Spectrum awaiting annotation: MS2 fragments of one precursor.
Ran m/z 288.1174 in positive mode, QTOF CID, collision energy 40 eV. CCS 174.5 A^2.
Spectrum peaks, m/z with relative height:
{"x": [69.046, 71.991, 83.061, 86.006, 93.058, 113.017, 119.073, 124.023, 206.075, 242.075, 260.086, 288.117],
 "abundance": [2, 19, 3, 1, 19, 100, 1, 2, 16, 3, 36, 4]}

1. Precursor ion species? [M+H]+
2. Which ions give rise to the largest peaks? 260.086 C13H14N3OS+, 206.075 C10H12N3S+, 113.017 C4H5N2S+, 93.058 C6H7N+
3. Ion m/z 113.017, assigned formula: C4H5N2S+
4. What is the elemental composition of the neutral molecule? C15H17N3OS
5. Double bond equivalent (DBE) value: 9
6. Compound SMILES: Cn1ccnc1Sc1ccc(NC(=O)C2CCC2)cc1
7. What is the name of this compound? N-{4-[(1-methyl-1H-imidazol-2-yl)sulfanyl]phenyl}cyclobutanecarboxamide
